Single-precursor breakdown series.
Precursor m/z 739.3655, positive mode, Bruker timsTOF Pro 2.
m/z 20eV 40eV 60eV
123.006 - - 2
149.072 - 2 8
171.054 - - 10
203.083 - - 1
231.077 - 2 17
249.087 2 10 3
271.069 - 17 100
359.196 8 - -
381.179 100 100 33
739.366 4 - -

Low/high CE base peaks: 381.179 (C20H26N2NaO4+) / 271.069 (C12H12N2NaO4+).
What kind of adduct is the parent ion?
[2M+Na]+
Top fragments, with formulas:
381.179 C20H26N2NaO4+, 271.069 C12H12N2NaO4+, 231.077 C12H11N2O3+
State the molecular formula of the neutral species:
C20H26N2O4
Enter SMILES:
O=C1CN(C(=O)CCC(=O)OC2CCCCCCC2)c2ccccc2N1
